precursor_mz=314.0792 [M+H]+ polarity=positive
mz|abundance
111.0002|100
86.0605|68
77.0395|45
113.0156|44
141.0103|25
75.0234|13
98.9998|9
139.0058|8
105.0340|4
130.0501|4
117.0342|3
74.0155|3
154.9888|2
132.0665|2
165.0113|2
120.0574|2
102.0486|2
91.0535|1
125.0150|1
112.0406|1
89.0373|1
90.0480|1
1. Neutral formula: C14H16ClNO5
2. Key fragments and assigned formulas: 141.0103 C7H6ClO+; 113.0156 C6H6Cl+; 111.0002 C6H4Cl+; 105.0340 C7H5O+; 98.9998 C5H4Cl+; 86.0605 C4H8NO+; 77.0395 C6H5+; 75.0234 C6H3+
3. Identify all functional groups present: carboxylic acid; amide; benzene ring; morpholine; aryl chloride
4. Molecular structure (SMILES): c1ccc(Cl)c(OCCC(=O)N2CCOCC2C(=O)O)c1
5. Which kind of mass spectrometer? Bruker timsTOF Pro 2
6. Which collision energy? 60 eV
7. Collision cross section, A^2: 168.9
